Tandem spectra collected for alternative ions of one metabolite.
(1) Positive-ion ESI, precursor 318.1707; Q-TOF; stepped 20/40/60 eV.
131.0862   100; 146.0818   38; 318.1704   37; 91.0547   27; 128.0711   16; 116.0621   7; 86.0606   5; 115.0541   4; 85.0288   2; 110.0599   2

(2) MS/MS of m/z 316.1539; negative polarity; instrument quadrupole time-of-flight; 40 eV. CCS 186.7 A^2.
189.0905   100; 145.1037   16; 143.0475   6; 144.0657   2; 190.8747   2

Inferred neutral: 317.1634 from 318.1707 as [M+H]+, 317.1612 from 316.1539 as [M-H]-
Question: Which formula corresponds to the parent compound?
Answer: C18H23NO4
Question: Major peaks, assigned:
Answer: from the [M-H]- precursor, 189.0905 C12H13O2-, 143.0475 C10H7O-
Question: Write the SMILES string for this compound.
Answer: O=C(O)CC1CN(C(=O)CC2CCCc3ccccc32)CCO1
